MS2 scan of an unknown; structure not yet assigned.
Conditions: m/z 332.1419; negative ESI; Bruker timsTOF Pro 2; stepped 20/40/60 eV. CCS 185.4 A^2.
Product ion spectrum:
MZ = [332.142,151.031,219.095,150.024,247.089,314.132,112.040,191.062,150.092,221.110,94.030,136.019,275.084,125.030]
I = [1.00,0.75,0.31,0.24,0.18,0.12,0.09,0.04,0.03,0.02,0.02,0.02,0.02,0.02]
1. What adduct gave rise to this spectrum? [M-H]-
2. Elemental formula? C17H20FN3O3
3. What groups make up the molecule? amide; alcohol; benzene ring; piperidine; aryl fluoride
4. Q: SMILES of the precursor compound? O=C(NC1CC1)C(O)C1CCN(c2nc3cc(F)ccc3o2)CC1
5. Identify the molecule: N-cyclopropyl-2-[1-(5-fluoro-1,3-benzoxazol-2-yl)piperidin-4-yl]-2-hydroxyacetamide
